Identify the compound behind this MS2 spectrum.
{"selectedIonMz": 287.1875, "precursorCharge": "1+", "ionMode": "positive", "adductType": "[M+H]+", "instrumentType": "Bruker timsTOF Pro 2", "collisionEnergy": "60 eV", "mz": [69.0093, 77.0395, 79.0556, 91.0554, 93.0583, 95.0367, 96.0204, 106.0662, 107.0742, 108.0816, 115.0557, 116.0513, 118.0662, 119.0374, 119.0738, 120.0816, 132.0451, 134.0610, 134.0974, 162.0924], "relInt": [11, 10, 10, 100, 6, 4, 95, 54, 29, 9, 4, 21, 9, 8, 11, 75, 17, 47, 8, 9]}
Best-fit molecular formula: C16H22N4O
What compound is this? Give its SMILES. CCN(C(=O)c1ncn(C(C)(C)C)n1)c1ccccc1C
